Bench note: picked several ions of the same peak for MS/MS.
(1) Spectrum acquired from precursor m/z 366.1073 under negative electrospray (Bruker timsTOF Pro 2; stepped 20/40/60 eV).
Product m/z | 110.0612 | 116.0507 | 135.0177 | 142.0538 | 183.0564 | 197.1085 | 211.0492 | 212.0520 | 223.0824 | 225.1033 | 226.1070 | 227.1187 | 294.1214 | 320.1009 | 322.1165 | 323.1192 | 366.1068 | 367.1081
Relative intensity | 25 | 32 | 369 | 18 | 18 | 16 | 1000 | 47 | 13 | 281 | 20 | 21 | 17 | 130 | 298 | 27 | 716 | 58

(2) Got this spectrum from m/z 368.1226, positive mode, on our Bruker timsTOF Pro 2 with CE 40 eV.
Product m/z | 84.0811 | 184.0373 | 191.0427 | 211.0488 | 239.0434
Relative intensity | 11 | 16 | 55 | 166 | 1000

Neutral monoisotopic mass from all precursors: 367.1146 from 366.1073 as [M-H]-, 367.1153 from 368.1226 as [M+H]+.
Q: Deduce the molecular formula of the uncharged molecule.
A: C17H16F3N3O3
Q: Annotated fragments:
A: from the [M-H]- precursor, 322.1165 C16H15F3N3O-, 320.1009 C16H13F3N3O-, 225.1033 C14H13N2O-, 211.0492 C10H6F3N2-, 135.0177 C4H2F3N2-
Q: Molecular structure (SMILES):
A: O=C(O)C1CCCCN1C(=O)c1ccc(-n2ccc(C(F)(F)F)n2)cc1
Q: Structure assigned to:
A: 1-{4-[3-(trifluoromethyl)-1H-pyrazol-1-yl]benzoyl}piperidine-2-carboxylic acid
